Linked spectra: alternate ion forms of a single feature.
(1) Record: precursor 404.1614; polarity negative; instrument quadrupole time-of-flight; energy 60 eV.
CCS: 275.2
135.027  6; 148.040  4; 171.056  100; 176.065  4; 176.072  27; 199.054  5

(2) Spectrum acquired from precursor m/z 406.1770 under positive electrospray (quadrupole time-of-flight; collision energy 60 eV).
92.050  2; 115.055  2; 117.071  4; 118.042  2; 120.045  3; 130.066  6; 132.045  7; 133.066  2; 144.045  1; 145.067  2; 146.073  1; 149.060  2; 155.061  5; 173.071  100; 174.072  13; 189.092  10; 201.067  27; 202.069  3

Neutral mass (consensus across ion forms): 405.1687 from 404.1614 as [M-H]-, 405.1697 from 406.1770 as [M+H]+
formula: C23H23N3O4
fragments: from the [M-H]- precursor, 176.072 C10H10NO2-, 171.056 C10H7N2O-
smiles: O=C(CCc1nc2ccccc2c(=O)[nH]1)N1CCCC1c1ccc2c(c1)OCCO2
